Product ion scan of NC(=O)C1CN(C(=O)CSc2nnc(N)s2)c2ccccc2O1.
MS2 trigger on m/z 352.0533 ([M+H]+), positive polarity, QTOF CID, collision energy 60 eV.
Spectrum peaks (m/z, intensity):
dominant, above 30% of base peak | 98.0357	70.0412
intermediate, 5-30% | 118.0661 [C8H8N+]	146.0612 [C9H8NO+]	91.0552 [C7H7+]	117.0579 [C8H7N+]	134.0602 [C8H8NO+]	172.0401 [C10H6NO2+]	116.0499 [C8H6N+]	106.0649 [C7H8N+]	178.0340	120.0463
